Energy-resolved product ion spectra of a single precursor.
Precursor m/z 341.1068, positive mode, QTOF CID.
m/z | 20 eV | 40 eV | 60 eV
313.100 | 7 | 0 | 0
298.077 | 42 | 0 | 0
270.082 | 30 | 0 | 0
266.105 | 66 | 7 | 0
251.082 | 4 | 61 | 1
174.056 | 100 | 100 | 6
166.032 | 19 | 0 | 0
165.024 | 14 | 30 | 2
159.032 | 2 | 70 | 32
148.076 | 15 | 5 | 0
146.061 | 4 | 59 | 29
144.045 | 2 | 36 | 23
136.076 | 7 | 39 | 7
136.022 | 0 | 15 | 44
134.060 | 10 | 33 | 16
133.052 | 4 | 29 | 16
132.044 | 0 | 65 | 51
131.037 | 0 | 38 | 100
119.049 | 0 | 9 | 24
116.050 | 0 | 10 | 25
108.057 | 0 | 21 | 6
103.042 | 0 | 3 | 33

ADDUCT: [M+H]+
FRAGMENTS: 166.032 C8H8NOS+, 136.022 C7H6NS+, 103.042 C7H5N+
FORMULA: C17H16N4O2S
SMILES: COc1ccc(-n2cc(C(=O)Nc3ccccc3SC)nn2)cc1
NAME: 1-(4-methoxyphenyl)-N-[2-(methylsulfanyl)phenyl]-1H-1,2,3-triazole-4-carboxamide
